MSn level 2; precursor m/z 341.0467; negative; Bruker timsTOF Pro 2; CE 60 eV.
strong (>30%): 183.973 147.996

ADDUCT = [M-H]-
FORMULA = C15H16Cl2N2O3
FRAGMENTS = 183.973 C8H4Cl2N-, 147.996 C8H3ClN-
NAME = 3,5-dichloro-N-[4-(hydroxymethyl)oxan-4-yl]-1H-indole-2-carboxamide
SMILES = C1CC(CO)(NC(=O)c2[nH]c3ccc(Cl)cc3c2Cl)CCO1
